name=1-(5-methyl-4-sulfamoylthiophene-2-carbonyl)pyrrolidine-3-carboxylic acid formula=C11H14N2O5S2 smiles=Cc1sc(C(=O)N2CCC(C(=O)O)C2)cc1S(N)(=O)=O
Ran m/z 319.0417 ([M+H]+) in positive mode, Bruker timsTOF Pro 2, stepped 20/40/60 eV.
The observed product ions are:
strong (>30%): 94.9956 203.9792
medium (5-30%): 158.9573 186.9525 319.0423
weak (<5%): 68.9804 98.0607 122.9904 130.9626 138.9856 157.9499 220.0437 284.0050 301.0318
